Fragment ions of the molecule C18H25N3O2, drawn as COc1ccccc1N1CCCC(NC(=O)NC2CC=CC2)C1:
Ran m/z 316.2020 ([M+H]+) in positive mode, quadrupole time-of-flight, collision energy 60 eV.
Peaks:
over 30%: 119.0370, 120.0446, 130.0657, 131.0724, 133.0525, 134.0603, 146.0604, 147.0679, 160.0762, 162.0919, 174.0918
5 to 30%: 84.0808, 121.0520, 158.0971, 190.1230
Collision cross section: 177.2
